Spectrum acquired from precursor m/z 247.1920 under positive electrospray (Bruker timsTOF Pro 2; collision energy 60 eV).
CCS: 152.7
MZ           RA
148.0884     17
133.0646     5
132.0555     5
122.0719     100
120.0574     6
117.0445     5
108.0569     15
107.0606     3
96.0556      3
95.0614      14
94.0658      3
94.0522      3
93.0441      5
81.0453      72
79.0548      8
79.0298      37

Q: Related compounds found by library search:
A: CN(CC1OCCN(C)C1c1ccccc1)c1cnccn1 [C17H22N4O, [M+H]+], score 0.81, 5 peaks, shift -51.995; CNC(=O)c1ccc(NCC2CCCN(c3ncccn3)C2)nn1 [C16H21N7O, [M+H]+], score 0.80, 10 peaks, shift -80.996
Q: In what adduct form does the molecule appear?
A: [M+H]+
Q: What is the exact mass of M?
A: 246.1844
Q: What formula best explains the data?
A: C14H22N4
Q: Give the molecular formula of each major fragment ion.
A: 122.0719 C6H8N3+, 81.0453 C4H5N2+, 79.0298 C4H3N2+
Q: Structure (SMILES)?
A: c1cnc(N2CCCC(N3CCCC3)CC2)cn1
